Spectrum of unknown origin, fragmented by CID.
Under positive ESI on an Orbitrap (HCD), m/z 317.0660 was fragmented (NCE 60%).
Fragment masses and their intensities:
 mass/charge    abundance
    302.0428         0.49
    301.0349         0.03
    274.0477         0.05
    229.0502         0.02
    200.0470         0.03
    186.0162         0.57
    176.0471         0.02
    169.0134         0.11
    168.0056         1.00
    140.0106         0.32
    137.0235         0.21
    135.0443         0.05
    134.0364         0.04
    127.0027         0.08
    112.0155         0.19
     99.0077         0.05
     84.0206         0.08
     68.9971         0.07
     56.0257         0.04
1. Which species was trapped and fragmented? [M+H]+
2. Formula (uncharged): C16H12O7
3. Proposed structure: COc1c(O)cc2oc(-c3ccc(O)c(O)c3)cc(=O)c2c1O
4. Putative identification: 6-Methoxyluteolin
